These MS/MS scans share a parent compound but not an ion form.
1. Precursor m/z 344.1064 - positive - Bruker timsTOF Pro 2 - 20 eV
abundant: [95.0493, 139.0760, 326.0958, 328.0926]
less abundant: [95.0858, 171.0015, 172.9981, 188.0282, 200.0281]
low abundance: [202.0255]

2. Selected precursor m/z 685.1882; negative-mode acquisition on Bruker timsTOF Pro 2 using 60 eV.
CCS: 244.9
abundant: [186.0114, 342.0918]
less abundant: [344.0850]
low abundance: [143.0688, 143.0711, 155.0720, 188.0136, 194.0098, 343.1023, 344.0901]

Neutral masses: 343.0991 from 344.1064 as [M+H]+; 343.0977 from 685.1882 as [2M-H]-.
Give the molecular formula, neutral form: C16H19ClFNO4. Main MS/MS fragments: from the [2M-H]- precursor, 342.0918 C16H18ClFNO4-, 143.0711 C7H11O3-. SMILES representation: Cc1ccc(C(=O)NCC(C(=O)O)C2CCOCC2)c(F)c1Cl.
